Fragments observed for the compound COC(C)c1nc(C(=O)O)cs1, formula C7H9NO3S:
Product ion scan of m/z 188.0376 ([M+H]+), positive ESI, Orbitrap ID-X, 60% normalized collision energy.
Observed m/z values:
Tall (above 30% of base peak): 56.9791	156.0113 [C6H6NO2S+]. Medium (5-30%): 59.0489 [C3H7O+]	82.9948	84.9740	110.0058 [C5H4NS+]	138.0120. Short (below 5%): 56.0493	78.0336.
